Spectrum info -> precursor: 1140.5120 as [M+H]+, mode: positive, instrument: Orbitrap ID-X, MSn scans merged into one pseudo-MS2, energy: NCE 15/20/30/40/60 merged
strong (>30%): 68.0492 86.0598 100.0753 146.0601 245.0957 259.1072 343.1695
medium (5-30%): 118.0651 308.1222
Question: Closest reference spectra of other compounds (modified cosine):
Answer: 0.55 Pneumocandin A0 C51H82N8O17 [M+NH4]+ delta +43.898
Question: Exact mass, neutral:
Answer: 1139.5063
Question: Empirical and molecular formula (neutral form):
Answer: C58H73N7O17
Question: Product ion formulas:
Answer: 343.1695 C24H23O2+
Question: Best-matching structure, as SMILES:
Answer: CCCCCOc1ccc(-c2ccc(-c3ccc(C(=O)NC4CC(O)C(O)NC(=O)C5C(O)C(C)CN5C(=O)C(C(C)O)NC(=O)C(C(O)C(O)c5ccc(O)cc5)NC(=O)C5CC(O)CN5C(=O)C(C(C)O)NC4=O)cc3)cc2)cc1
Question: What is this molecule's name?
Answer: Anidulafungin
